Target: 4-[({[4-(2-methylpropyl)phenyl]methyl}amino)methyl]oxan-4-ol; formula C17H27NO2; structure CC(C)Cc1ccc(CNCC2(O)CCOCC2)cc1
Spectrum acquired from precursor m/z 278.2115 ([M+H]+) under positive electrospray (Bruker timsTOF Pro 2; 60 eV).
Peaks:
(105.071 100%)
(103.055 24%)
(91.055 26%)
(79.056 25%)
(77.040 21%)
CCS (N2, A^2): 177.6
